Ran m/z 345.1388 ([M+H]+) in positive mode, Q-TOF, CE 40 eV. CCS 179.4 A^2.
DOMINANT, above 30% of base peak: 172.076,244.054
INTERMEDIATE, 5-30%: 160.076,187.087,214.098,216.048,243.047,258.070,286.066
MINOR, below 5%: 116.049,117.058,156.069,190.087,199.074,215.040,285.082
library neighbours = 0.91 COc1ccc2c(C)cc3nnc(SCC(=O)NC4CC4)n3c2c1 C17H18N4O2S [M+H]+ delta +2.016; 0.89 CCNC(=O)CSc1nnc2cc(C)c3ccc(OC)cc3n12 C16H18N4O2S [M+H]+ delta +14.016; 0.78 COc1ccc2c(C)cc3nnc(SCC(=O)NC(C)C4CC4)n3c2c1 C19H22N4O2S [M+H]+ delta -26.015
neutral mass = 344.1307
formula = C17H20N4O2S
smiles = COc1ccc2c(C)cc3nnc(SCC(=O)NC(C)C)n3c2c1
